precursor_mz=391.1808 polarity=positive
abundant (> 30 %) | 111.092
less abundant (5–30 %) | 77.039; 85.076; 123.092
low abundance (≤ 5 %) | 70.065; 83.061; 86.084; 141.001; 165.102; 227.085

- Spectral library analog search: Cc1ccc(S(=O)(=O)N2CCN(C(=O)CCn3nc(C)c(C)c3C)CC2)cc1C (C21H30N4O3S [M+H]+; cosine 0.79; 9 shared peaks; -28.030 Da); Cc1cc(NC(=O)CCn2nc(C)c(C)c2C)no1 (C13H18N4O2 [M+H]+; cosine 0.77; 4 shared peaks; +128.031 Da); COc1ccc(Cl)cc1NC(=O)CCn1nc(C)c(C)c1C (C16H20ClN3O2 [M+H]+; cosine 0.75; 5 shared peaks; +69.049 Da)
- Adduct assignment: [M+H]+
- Which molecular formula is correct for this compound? C19H26N4O3S
- Peak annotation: 227.085 C10H15N2O2S+; 123.092 C7H11N2+; 111.092 C6H11N2+; 85.076 C4H9N2+; 77.039 C6H5+
- Substructure-indicative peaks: 77.039 = phenyl
- In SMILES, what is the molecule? Cc1nn(CCC(=O)N2CCN(S(=O)(=O)c3ccccc3)CC2)c(C)c1C
- Instrument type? Bruker timsTOF Pro 2
- Which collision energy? 60 eV
- CCS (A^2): 184.7
